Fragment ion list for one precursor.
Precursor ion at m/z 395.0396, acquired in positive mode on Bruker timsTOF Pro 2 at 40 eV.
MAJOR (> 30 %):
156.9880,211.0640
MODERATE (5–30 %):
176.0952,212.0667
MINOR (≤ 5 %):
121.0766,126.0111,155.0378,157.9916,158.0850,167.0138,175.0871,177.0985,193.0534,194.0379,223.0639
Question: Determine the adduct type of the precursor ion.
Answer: [M+H]+
Question: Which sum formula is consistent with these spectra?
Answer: C18H16Cl2N2O2S
Question: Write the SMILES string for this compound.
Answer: O=C(CSc1ccccc1Cl)Nc1cc(N2CCCC2=O)ccc1Cl
